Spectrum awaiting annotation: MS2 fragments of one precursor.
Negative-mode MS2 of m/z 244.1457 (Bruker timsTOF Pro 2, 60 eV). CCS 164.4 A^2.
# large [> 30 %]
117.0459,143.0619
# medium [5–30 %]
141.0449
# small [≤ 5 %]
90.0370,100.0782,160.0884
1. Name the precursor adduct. [M-H]-
2. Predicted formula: C14H19N3O
3. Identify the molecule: N-[1-(1H-1,3-benzodiazol-2-yl)ethyl]pentanamide
4. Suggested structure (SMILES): CCCCC(=O)NC(C)c1nc2ccccc2[nH]1
